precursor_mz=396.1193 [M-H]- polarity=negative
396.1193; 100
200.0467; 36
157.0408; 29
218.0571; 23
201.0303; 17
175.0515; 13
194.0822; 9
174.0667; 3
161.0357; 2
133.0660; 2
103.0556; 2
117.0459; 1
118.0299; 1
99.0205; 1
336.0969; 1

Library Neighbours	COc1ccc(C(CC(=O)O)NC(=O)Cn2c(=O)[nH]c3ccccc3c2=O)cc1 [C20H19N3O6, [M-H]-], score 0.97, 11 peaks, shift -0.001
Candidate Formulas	C20H19N3O6 (-2.0 ppm), C12H27Cl2F2N5OS (-3.9 ppm), C12H27F3N3O2PS2 (+7.9 ppm), C26H20FNS (-8.7 ppm), C12H21ClF5N5O2 (-9.6 ppm); 151 CHNOPSFCl formulas within 10 ppm
Formula	C20H19N3O6
Fragments	218.0571 C10H8N3O3-; 201.0303 C10H5N2O3-; 200.0467 C10H6N3O2-; 194.0822 C10H12NO3-; 175.0515 C9H7N2O2-; 174.0667 C9H8N3O-; 157.0408 C9H5N2O-
Groups	carboxylic acid; amide; methoxy; benzene ring; pyrimidine
Smiles	COc1cccc(C(CC(=O)O)NC(=O)Cn2c(=O)[nH]c3ccccc3c2=O)c1
Instrument	Bruker timsTOF Pro 2
Collision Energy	stepped 20/40/60 eV
Ccs	189.0
